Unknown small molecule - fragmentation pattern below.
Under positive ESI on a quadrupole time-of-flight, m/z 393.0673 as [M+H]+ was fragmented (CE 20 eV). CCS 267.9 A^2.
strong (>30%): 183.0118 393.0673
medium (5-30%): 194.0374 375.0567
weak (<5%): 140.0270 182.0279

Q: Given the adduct [M+H]+, what is the neutral mass? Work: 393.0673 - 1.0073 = 392.0600 Da.
Considering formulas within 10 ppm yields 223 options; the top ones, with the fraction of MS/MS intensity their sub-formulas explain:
C18H17ClN2O4S +0.7 ppm, 100%
C24H9FN2O3 +0.8 ppm, 100%
C15H12N4O9 -1.0 ppm, 100%
C11H8F4N8O4 -1.1 ppm, 100%
Equal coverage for C18H17ClN2O4S and C15H12N4O9 in the MS/MS; the formula we report is C18H17ClN2O4S (+0.7 ppm, RDBE 11).
So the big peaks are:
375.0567 C18H16ClN2O3S+, loss of water (H2O)
194.0374 C10H9ClNO+, loss of C8H9NO3S
183.0118 C8H7O3S+, loss of C10H11ClN2O
For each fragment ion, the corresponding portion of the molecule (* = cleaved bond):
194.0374 *C1CCN(c2ccccc2Cl)C1=O
183.0118 *C(=O)c1ccccc1S(C)(=O)=O
Candidate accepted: CS(=O)(=O)c1ccccc1C(=O)NC1CCN(c2ccccc2Cl)C1=O, C18H17ClN2O4S.
